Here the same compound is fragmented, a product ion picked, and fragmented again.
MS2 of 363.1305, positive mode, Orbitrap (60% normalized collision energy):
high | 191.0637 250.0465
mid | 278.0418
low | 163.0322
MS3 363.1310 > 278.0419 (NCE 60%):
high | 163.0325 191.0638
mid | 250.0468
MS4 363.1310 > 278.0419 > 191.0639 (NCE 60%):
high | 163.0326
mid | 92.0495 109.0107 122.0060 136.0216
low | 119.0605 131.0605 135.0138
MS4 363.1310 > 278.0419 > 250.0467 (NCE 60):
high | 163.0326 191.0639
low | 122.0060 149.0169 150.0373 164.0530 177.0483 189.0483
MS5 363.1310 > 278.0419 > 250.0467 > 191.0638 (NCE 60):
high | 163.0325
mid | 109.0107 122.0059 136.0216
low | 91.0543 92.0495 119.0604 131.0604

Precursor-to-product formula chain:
C17H23N4OS2+ -(C5H11N)-> C12H12N3OS2+ -(C2HNOS)-> C10H11N2S+
C17H23N4OS2+ -(C5H11N)-> C12H12N3OS2+ -(CO)-> C11H12N3S2+ -(CHNS)-> C10H11N2S+
Question: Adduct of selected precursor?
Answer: [M+H]+
Question: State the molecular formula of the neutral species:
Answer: C17H22N4OS2
Question: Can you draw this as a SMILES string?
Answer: Nc1nc(SCC(=O)N2CCCCC2)nc2sc3c(c12)CCCC3
